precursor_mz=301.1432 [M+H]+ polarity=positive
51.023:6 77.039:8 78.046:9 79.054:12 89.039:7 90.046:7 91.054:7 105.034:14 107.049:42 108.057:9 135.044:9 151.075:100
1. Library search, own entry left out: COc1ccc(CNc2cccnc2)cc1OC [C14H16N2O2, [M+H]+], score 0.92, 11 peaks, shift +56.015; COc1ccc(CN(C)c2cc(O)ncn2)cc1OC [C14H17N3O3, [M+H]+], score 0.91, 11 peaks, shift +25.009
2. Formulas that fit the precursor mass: C18H20O4 (-0.8 ppm), C11H26ClN2O3P (-3.4 ppm), C19H21FS (+3.7 ppm), C13H23F3O2S (-3.9 ppm), C11H17F5N4 (-4.7 ppm); 19 CHNOPSFCl formulas within 5 ppm
3. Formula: C18H20O4
4. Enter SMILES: COc1ccc(C(=O)CCc2ccc(OC)c(OC)c2)cc1
5. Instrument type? Orbitrap ID-X, MSn scans merged into one pseudo-MS2
6. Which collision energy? NCE 15/20/40/60 merged
